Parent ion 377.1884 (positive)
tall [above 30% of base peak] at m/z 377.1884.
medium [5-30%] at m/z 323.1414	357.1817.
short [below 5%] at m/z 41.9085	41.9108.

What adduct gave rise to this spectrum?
[M+H]+
If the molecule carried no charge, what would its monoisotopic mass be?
376.1812
Chemical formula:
C21H21FN6
Give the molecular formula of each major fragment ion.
357.1817 C21H21N6+; 323.1414 C17H16FN6+
Double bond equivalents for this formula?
14
Anyone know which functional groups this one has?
aniline nitrogen; benzene ring; pyridine; imidazole; aryl fluoride
Annotated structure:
Cc1c(F)c(Nc2ccc(-c3cn(C)cn3)cn2)cc2c1ncn2CC1CC1
Instrument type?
Orbitrap ID-X
Collision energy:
NCE 20
